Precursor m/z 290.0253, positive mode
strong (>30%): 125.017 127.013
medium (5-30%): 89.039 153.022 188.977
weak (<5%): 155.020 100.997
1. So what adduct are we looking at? [M+H]+
2. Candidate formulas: C10H10ClFN3O2P (-1.0 ppm), C11H12ClNO4S (+1.6 ppm), C7H2F3N7O3 (+3.1 ppm), C7H12ClNO9 (-7.0 ppm), C11H13Cl2N3S (-9.3 ppm); 51 CHNOPSFCl formulas within 10 ppm
3. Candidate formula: C11H12ClNO4S
4. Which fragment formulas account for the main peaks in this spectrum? 188.977 C7H6ClO2S+, 125.017 C7H6Cl+, 89.039 C7H5+
5. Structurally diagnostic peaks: 125.017 = chlorobenzyl
6. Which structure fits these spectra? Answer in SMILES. Cc1cc(S(=O)(=O)N2CCC2C(=O)O)ccc1Cl
7. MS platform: Bruker timsTOF Pro 2
8. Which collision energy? 40 eV
9. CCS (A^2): 158.6
